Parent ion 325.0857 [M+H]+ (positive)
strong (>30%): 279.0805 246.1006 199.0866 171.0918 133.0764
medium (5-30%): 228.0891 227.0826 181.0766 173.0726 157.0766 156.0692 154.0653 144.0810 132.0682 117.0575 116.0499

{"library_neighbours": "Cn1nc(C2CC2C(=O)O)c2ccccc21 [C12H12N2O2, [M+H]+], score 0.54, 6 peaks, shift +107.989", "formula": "C14H16N2O5S", "fragments": "279.0805 C13H15N2O3S+; 246.1006 C13H14N2O3+; 199.0866 C12H11N2O+; 171.0918 C11H11N2+; 133.0764 C8H9N2+", "neutral_losses": "CH2O2 (formic acid (or H2O + CO)) to 279.0805", "smiles": "c1ccc(NC(=O)C2CC2C(=O)O)c2c1N(S(C)(=O)=O)CC2", "instrument": "Bruker timsTOF Pro 2", "collision_energy": "20/40/60 eV combined", "ccs": "179.6"}
